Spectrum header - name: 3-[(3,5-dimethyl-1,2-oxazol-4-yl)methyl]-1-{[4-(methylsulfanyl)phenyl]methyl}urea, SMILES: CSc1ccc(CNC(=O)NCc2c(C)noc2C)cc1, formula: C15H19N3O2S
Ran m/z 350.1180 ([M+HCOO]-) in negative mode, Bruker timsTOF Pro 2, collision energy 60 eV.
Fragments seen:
strong (>30%): 136.022 [C7H6NS-] 108.003
medium (5-30%): 123.027 [C7H7S-] 96.047 [C5H6NO-]
CCS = 253.7
